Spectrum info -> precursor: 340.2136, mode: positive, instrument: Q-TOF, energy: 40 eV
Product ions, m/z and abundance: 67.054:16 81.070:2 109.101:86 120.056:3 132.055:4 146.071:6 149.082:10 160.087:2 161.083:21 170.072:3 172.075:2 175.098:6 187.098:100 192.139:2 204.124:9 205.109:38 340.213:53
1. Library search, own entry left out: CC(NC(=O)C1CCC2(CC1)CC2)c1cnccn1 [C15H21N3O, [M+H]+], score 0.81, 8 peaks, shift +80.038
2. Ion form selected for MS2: [M+H]+
3. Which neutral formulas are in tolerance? C19H25N5O (+1.2 ppm), C13H27F2N5O3 (-5.5 ppm), C16H31F2NO2S (+5.8 ppm), C11H26FN7O4 (+9.7 ppm); 23 CHNOPSFCl formulas within 10 ppm
4. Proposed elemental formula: C19H25N5O
5. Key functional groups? amide, pyrazole
6. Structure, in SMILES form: Cc1cc2c(N3CC(NC(=O)C4(C)CC5CCC4C5)C3)nccn2n1
7. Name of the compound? 2-methyl-N-(1-{2-methylpyrazolo[1,5-a]pyrazin-4-yl}azetidin-3-yl)bicyclo[2.2.1]heptane-2-carboxamide
